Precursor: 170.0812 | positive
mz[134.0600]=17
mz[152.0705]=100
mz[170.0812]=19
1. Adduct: [M+H]+
2. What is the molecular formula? C8H11NO3
3. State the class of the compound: Pyridoxines
4. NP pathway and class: Alkaloids > Nicotinic acid alkaloids > Pyridine alkaloids
5. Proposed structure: Cc1ncc(CO)c(CO)c1O
6. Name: pyridoxine
7. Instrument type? Orbitrap ID-X
8. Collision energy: NCE 20%
